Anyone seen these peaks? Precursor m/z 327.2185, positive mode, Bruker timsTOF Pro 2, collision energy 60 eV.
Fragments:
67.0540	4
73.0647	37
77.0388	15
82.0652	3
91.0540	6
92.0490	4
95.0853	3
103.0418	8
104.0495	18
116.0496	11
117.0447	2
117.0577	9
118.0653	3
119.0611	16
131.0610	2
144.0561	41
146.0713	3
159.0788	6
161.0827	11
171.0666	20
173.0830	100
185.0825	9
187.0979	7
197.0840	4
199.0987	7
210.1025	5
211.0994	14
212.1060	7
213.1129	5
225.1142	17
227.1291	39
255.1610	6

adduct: [M+H]+
formula: C19H26N4O
groups: methoxy, benzene ring, pyrrolidine
smiles: COC(C)Cn1c(-c2ccccc2)nnc1N1CCC2(CCC2)C1
